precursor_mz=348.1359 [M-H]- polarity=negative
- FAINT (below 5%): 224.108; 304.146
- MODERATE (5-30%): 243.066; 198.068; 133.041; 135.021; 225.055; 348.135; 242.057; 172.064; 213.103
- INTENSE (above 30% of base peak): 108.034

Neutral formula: C20H19N3O3. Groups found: amide, benzene ring, pyridine. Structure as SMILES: Cc1ccc(Cn2cccc(NC(=O)c3c[nH]c(C)cc3=O)c2=O)cc1. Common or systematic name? 6-methyl-N-{1-[(4-methylphenyl)methyl]-2-oxo-1,2-dihydropyridin-3-yl}-4-oxo-1,4-dihydropyridine-3-carboxamide. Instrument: Bruker timsTOF Pro 2. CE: 40 eV. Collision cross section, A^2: 194.5.
